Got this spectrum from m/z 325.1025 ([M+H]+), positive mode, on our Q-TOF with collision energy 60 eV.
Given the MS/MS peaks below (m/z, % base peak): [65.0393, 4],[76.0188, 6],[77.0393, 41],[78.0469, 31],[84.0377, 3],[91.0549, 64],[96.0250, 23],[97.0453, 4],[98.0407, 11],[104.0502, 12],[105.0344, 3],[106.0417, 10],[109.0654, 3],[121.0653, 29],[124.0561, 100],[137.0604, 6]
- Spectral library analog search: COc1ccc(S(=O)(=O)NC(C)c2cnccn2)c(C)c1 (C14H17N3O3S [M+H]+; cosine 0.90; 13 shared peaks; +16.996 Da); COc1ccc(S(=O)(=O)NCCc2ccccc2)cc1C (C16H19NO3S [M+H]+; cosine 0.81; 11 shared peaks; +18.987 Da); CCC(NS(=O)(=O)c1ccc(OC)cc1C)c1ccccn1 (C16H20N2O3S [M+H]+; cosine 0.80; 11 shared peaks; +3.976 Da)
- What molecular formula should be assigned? C15H17FN2O3S
- Compound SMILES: COc1ccc(S(=O)(=O)NC(C)c2ncccc2F)c(C)c1
